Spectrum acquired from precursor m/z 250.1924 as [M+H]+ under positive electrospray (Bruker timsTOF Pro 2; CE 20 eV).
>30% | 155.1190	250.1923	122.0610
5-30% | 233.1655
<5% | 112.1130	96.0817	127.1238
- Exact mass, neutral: 249.1841
- Possible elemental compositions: C11H24FN3O2 (-0.5 ppm), C13H28ClNO (-3.3 ppm), C14H23N3O (+4.1 ppm), C11H27N3OS (-9.5 ppm); 5 CHNOPSFCl formulas within 10 ppm
- Which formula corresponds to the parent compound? C14H23N3O
- What's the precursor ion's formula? C14H24N3O+
- Write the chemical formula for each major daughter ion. 233.1655 C14H21N2O+, 155.1190 C8H15N2O+, 122.0610 C7H8NO+, 112.1130 C7H14N+
- What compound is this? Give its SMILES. O=C(c1ccc(C)n1C)N1CCCC(C)C1CN
